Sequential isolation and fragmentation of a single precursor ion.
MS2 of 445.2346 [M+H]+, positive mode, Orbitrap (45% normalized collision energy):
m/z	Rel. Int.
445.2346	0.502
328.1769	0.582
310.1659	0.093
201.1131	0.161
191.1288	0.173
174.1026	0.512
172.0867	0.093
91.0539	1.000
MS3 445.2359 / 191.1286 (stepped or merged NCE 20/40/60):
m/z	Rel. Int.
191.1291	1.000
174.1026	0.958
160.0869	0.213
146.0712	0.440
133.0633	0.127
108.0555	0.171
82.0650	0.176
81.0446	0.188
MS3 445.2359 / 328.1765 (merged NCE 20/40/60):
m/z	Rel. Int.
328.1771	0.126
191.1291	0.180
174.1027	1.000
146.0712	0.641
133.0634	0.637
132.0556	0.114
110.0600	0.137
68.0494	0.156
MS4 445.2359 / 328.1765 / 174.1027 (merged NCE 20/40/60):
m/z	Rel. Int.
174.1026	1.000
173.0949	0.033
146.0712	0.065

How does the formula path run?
C25H29N6O2+, minus C8H7N gives C17H22N5O2+, minus C7H10N2O2 gives C10H12N3+
Formula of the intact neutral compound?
C25H28N6O2
Canonical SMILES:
C1CCC2(CN1C(=O)Cc1c(C)noc1C)Nc1cccnc1N=C2NCc1ccccc1
